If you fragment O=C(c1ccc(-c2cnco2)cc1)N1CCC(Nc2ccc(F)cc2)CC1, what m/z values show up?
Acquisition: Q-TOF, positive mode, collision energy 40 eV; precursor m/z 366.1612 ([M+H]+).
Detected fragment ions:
strong (>30%): 172.0398 [C10H6NO2+]
medium (5-30%): 89.0388 [C7H5+] 144.0448 [C9H6NO+]
weak (<5%): 116.0498 [C8H6N+]
